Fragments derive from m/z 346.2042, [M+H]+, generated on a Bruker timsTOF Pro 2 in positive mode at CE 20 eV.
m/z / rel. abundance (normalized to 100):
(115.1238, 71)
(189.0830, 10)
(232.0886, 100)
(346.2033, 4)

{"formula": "C18H24FN5O", "fragments": "232.0886 C12H11FN3O+, 189.0830 C11H10FN2+, 115.1238 C6H15N2+", "groups": "tertiary amine, urea, benzene ring, imidazole, aryl fluoride", "smiles": "CN1CCCN(C(=O)NC(c2ccc(F)cc2)c2nccn2C)CC1"}
